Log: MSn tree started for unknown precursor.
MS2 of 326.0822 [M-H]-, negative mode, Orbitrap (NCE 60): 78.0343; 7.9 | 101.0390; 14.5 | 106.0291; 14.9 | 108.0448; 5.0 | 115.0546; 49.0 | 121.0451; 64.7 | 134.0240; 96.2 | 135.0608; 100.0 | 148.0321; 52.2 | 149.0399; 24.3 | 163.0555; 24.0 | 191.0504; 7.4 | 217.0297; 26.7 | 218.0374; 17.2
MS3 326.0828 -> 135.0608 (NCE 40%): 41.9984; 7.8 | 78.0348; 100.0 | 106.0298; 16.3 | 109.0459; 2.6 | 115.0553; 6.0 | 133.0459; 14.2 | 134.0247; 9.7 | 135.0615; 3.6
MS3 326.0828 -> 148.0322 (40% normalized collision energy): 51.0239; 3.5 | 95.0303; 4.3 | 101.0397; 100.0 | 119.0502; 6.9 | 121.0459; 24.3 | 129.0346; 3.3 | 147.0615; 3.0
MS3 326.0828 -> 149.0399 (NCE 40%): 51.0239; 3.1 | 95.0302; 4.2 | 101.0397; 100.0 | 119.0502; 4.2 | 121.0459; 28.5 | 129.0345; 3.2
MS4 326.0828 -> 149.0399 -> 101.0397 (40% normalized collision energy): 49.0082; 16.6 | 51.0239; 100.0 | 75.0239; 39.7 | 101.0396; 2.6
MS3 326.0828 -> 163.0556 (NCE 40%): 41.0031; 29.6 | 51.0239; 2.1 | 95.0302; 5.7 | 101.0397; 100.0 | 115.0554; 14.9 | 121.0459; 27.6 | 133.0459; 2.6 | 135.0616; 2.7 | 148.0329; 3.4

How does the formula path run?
C18H13FNO4- -(C9H5NO4)-> C9H8F-
formula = C18H14FNO4
smiles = CC(=O)C1=C(O)C(=O)N(c2ccc(O)cc2)C1c1cccc(F)c1
